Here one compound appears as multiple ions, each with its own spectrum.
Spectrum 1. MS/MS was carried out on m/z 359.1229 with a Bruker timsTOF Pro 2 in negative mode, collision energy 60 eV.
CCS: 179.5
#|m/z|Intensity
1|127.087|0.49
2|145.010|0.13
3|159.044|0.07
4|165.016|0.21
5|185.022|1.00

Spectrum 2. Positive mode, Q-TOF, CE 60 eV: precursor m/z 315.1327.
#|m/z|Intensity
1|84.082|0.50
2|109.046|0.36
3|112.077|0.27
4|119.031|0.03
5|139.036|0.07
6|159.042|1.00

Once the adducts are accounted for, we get 314.1247 from 359.1229 as [M+HCOO]-; 314.1254 from 315.1327 as [M+H]+.
Question: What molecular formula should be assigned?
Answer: C15H17F3N2O2
Question: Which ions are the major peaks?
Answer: from the [M+H]+ precursor, 159.042 C8H6F3+, 112.077 C6H10NO+, 84.082 C5H10N+
Question: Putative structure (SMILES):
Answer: NC(=O)C1CCCN(C(=O)Cc2cccc(C(F)(F)F)c2)C1
